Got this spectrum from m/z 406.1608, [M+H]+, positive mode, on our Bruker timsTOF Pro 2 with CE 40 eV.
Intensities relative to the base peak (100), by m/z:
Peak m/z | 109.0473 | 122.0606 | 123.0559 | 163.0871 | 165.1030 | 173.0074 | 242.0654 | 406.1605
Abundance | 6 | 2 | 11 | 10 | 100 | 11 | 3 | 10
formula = C20H24FN3O3S
smiles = Cc1ccc(F)c(S(=O)(=O)N2CCC(Oc3cccnc3N3CCCC3)C2)c1
